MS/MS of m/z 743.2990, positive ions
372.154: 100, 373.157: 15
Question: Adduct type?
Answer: [2M+H]+
Question: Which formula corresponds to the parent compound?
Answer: C17H20F3N3O3
Question: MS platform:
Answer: Bruker timsTOF Pro 2
Question: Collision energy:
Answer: 20 eV
Question: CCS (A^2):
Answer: 258.2
